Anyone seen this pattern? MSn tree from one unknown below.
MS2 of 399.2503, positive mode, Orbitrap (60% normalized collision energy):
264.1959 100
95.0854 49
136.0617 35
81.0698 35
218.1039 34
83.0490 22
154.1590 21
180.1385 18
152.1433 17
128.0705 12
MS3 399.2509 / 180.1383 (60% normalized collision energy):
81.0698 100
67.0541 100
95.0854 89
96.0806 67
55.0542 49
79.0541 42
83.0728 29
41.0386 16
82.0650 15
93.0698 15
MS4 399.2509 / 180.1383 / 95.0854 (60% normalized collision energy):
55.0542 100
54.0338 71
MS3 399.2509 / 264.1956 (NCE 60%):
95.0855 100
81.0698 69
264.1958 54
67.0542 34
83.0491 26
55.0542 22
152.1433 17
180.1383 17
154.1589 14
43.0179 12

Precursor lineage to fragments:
C21H31N6O2+, minus C10H13N5O gives C11H18NO+, minus C4H7NO gives C7H11+
C21H31N6O2+, minus C5H5N5 gives C16H26NO2+
1. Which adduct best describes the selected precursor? [M+H]+
2. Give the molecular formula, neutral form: C21H30N6O2
3. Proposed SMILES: n1cnc2c(ncn2CC2CCC(C(=O)N3CCCC4(CCCCC4)C3)O2)c1N
